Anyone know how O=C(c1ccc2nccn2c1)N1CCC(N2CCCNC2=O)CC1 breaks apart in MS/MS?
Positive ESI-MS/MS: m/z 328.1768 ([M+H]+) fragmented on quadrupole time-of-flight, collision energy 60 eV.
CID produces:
78.034: 0.18 "C5H4N+", 82.065: 0.05 "C5H8N+", 90.035: 0.09 "C6H4N+", 95.061: 0.11 "C5H7N2+", 101.072: 0.03 "C4H9N2O+", 117.046: 0.80 "C7H5N2+", 118.053: 0.47 "C7H6N2+", 119.061: 0.83 "C7H7N2+", 132.069: 0.06 "C8H8N2+", 132.082: 0.07 "C9H10N+", 135.055: 0.02 "C7H7N2O+", 139.088: 0.06 "C7H11N2O+", 145.041: 0.49 "C8H5N2O+", 146.072: 0.25 "C8H8N3+", 147.056: 0.56 "C8H7N2O+", 162.068: 0.02 "C8H8N3O+", 173.056: 0.02, 174.067: 1.00 "C9H8N3O+", 228.112: 0.04
Collision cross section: 178.8
